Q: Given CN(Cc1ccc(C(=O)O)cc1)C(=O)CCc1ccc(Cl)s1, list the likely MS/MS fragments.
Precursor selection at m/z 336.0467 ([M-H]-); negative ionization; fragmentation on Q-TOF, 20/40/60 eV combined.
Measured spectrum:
93.9884/15% = C5H2S-;109.0120/22% = C6H5S-;166.0332/7% = C8H8NOS-;
199.0563/3%;256.0805/100% = C15H14NOS-;292.0580/20% = C15H15ClNOS-;
336.0471/77% = C16H15ClNO3S-
Collision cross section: 187.2
